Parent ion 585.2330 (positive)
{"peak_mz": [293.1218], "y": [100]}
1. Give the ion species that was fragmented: [2M+H]+
2. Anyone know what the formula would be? C14H14F2N4O
3. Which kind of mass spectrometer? Bruker timsTOF Pro 2
4. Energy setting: 20 eV
5. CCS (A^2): 235.7
